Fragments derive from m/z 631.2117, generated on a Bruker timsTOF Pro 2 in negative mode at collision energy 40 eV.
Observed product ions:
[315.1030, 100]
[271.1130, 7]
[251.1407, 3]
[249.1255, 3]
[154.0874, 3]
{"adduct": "[2M-H]-", "formula": "C13H20N2O5S", "precursor_ion": "C26H39N4O10S2-", "groups": "carboxylic acid; amide; sulfonamide; pyrrolidine", "smiles": "O=C(O)C1CN(C(=O)CN2CCCS2(=O)=O)CC1C1CC1"}
